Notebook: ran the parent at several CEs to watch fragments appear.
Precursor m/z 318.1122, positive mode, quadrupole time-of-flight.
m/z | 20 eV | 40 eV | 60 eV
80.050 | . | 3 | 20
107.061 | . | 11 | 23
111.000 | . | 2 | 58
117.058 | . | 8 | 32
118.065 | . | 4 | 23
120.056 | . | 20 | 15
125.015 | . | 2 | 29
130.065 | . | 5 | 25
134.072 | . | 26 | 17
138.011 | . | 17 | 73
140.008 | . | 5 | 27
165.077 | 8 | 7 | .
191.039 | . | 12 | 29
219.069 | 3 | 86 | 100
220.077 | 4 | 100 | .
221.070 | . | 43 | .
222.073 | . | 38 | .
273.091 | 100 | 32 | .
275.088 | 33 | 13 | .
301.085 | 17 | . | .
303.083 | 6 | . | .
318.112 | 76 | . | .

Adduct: [M+H]+
Fragments: 301.085 C15H14ClN4O+, 273.091 C14H14ClN4+, 138.011 C7H5ClN+, 134.072 C7H8N3+, 130.065 C9H8N+, 125.015 C7H6Cl+, 120.056 C6H6N3+, 118.065 C8H8N+
Formula: C15H16ClN5O
Smiles: NC(=O)c1cncc(N2CCN(c3ccc(Cl)cc3)CC2)n1
